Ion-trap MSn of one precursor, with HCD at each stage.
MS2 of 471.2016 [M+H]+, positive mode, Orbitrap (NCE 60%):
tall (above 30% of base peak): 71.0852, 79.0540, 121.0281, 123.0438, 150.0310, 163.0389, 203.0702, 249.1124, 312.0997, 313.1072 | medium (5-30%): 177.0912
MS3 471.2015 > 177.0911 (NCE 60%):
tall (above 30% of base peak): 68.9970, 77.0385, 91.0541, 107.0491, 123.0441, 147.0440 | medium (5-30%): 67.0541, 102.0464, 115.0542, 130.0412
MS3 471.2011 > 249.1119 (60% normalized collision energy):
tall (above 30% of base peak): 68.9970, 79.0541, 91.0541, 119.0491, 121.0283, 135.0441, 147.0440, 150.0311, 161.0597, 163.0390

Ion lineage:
C26H31O8+ -(C15H18O6)-> C11H13O2+
C26H31O8+ -(C12H14O4)-> C14H17O4+
formula: C26H30O8
class: Phenylpropanoids and polyketides > Depsides and depsidones
smiles: CCCCCC(=O)Cc1cc(O)cc2c1C(=O)Oc1cc(O)c(C(=O)O)c(CCCCC)c1O2
name: Physodic acid
